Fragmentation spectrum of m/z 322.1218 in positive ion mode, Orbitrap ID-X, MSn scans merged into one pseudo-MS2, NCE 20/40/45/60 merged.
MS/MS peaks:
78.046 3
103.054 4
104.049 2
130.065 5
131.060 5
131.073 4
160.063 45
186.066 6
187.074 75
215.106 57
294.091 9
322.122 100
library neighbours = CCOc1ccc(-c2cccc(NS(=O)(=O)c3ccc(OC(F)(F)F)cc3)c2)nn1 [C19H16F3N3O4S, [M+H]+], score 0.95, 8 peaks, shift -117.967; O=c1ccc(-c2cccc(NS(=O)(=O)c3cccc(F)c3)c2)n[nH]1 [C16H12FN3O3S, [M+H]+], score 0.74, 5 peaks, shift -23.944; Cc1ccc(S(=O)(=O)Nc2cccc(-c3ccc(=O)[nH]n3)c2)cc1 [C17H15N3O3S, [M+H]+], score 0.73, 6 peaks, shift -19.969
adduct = [M+H]+
candidate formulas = C15H19N3O3S (-0.6 ppm), C12H23ClF3NOS (+1.3 ppm), C11H23F3NO2PS (+1.9 ppm), C15H22ClF2NS (+4.9 ppm); 28 CHNOPSFCl formulas within 5 ppm
formula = C15H19N3O3S
groups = aniline nitrogen, sulfonamide, benzene ring
smiles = c1ccc(-c2ccc(OCC)nn2)cc1NS(=O)(=O)CCC
